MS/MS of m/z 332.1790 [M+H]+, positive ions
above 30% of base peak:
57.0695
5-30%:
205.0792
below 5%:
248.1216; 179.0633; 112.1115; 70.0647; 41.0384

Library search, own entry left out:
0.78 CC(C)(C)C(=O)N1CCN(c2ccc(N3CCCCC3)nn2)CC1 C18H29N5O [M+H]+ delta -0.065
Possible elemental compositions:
C18H25N3OS (-0.3 ppm), C10H27ClFN7S (-1.2 ppm), C13H25F4N3S (+3.6 ppm), C13H20F3N7 (-4.5 ppm); 17 CHNOPSFCl formulas within 5 ppm
Molecular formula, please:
C18H25N3OS
Any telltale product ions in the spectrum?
57.0695 = butyl cation
Can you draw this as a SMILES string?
C1CN(C(=O)C(C)(C)C)CCN1c1nc2c(C)ccc(C)c2s1
Instrument:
Orbitrap ID-X
Collision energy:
NCE 60
